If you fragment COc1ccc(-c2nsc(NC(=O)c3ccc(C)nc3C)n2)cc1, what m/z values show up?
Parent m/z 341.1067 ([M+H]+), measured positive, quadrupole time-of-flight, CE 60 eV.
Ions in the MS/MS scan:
[106.066,999]
[134.061,435]
[107.073,360]
[133.077,227]
[79.055,189]
[77.039,171]
[147.080,118]
[133.053,91]
[132.069,81]
[131.061,66]
[158.048,57]
[175.074,53]
[148.064,49]
[176.082,45]
[159.055,43]
[91.042,40]
[149.071,33]
[78.034,27]
[93.058,27]
[166.034,25]
